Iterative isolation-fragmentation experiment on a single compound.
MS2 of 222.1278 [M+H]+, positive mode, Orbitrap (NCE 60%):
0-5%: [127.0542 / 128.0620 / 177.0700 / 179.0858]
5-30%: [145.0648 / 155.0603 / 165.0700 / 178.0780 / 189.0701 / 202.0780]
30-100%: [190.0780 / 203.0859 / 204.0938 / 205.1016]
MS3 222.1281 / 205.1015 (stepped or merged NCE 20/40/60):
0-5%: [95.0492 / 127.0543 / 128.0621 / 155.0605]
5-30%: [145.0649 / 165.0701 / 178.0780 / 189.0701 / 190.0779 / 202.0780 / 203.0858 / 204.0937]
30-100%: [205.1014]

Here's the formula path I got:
C16H16N+, minus H3N gives C16H13+
formula	C16H15N
class	Benzenoids / Dibenzocycloheptenes
smiles	CC12NC(Cc3ccccc31)c1ccccc12
